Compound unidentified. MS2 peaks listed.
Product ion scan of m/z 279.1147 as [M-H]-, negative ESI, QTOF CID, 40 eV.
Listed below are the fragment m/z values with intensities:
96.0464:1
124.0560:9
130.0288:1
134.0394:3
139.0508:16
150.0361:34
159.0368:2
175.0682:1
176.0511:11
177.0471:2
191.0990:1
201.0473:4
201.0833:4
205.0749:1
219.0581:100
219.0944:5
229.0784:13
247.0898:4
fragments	229.0784 C13H10FN2O-, 219.0581 C11H8FN2O2-, 176.0511 C10H7FNO-, 150.0361 C8H5FNO-, 139.0508 C6H7N2O2-
formula	C14H17FN2O3
rdbe	7
groups	amide; methoxy; carbamate; benzene ring; pyrrolidine; aryl fluoride
smiles	COC(=O)N1CCCC1C(=O)Nc1ccc(F)cc1C
